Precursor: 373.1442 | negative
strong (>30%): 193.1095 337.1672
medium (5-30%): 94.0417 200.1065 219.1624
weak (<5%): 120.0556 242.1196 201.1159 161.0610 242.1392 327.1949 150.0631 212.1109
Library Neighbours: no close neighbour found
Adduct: [M+Cl]-
Formula: C19H22N4O2
Rdbe: 11
Smiles: O=C(NC1CCOCC1Nc1ccncn1)C1Cc2ccccc2C1
Name: N-[(3S,4S)-3-[(pyrimidin-4-yl)amino]oxan-4-yl]-2,3-dihydro-1H-indene-2-carboxamide
Instrument: Bruker timsTOF Pro 2
Collision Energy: 40 eV
Ccs: 192.3
